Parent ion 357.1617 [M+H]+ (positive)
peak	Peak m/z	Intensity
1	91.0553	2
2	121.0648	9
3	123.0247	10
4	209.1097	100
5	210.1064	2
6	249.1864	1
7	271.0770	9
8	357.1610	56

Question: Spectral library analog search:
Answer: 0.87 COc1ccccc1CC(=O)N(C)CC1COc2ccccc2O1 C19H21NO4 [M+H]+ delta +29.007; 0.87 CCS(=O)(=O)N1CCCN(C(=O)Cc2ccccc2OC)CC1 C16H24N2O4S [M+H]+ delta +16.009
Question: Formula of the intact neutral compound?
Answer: C20H21FN2O3
Question: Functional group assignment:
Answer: amide, methoxy, benzene ring, piperazine, aryl fluoride
Question: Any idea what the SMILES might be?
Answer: COc1cccc(CC(=O)N2CCN(C(=O)c3cccc(F)c3)CC2)c1
Question: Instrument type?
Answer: Bruker timsTOF Pro 2
Question: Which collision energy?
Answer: 20 eV
Question: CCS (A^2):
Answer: 185.6
